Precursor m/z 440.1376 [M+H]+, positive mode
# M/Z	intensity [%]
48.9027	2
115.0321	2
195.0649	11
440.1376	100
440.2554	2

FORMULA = C21H21N5O4S
SMILES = CCc1nnc2sc(-c3ccc(NC(=O)c4cc(OC)c(OC)c(OC)c4)cc3)nn12
INSTRUMENT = Orbitrap ID-X
COLLISION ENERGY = NCE 20%
